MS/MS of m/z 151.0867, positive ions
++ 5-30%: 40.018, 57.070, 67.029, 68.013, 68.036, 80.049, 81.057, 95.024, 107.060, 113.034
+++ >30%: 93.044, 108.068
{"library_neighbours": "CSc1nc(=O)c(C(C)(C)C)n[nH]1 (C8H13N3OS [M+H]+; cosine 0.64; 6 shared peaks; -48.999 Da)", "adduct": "[M+H-H2O]+", "candidate_formulas": "C8H12N2O2 (+0.7 ppm)", "formula": "C8H12N2O2", "diagnostic_ions": "57.070 = butyl cation", "smiles": "CC(C)(C)c1[nH]cnc1C(=O)O", "instrument": "Orbitrap ID-X", "collision_energy": "NCE 60"}
